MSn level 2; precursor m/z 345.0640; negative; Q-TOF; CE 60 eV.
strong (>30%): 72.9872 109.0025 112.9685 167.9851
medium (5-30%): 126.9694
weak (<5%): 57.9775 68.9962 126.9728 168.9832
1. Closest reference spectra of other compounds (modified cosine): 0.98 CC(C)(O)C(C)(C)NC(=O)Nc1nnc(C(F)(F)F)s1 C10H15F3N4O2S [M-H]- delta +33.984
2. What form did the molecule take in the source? [M-H]-
3. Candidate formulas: C13H13F3N4O2S (+0.4 ppm), C11H15F4N2O4P (+2.1 ppm), C16H12F2N4OS (+3.7 ppm), C12H15ClN4O6 (+9.4 ppm); 110 CHNOPSFCl formulas within 10 ppm
4. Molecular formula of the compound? C13H13F3N4O2S
5. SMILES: O=C(Nc1nnc(C(F)(F)F)s1)NC(CO)Cc1ccccc1
